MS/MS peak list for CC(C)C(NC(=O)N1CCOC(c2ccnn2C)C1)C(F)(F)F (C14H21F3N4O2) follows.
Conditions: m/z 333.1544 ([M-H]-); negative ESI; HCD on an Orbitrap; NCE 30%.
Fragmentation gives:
57.0341, 21
66.0344, 347
68.9952, 24
81.0453, 117
84.0450, 999
123.0560, 148
136.0875, 544
137.0715, 38
166.0980, 556
